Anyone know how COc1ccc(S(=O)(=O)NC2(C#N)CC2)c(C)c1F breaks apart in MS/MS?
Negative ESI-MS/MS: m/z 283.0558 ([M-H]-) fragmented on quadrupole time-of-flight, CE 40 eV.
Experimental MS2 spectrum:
{"mz_array": [89.0397, 91.0557, 93.0346, 104.0267, 119.0502, 124.0330, 139.0567, 203.0181],
 "intensity_array": [0.079, 0.124, 0.025, 0.075, 0.459, 0.185, 1.000, 0.241],
 "ion": ["C7H5-", "C7H7-", "", "C7H4O-", "C8H7O-", "C7H5FO-", "C8H8FO-", "C8H8FO3S-"]}
Ion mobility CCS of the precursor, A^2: 158.0
